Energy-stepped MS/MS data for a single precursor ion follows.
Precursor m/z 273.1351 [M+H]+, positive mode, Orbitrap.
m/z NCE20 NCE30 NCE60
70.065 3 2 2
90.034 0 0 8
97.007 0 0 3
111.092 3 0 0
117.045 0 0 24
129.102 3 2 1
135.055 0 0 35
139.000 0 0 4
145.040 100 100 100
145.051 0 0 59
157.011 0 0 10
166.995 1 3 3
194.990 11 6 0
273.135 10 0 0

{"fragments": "145.040 C8H5N2O+, 135.055 C7H7N2O+, 117.045 C7H5N2+", "formula": "C14H16N4O2", "smiles": "c1c(C(=O)N2CCC(NC(C)=O)C2)ccc2nc[nH]c12"}
